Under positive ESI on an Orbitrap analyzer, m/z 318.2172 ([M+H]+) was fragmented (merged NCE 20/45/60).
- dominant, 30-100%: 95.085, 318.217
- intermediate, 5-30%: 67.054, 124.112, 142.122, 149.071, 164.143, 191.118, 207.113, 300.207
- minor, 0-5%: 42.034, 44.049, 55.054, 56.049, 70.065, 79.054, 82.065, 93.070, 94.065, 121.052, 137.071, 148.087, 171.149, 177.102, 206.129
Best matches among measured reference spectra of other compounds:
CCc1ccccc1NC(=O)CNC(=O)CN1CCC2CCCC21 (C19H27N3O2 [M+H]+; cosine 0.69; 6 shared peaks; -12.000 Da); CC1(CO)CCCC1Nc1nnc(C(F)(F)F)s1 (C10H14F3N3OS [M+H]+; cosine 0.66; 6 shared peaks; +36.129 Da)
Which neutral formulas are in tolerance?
C18H27N3O2 (-1.3 ppm), C13H27F4N3O (+2.8 ppm), C11H24FN9O (+3.6 ppm), C15H28FN3O3 (-4.9 ppm); 7 CHNOPSFCl formulas within 5 ppm
Elemental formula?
C18H27N3O2
Interpreted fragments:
191.118 C11H15N2O+; 124.112 C8H14N+; 95.085 C7H11+
Report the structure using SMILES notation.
O=c1ccc(C2CC2)nn1CC1CN(CC2(O)CCCCC2)C1
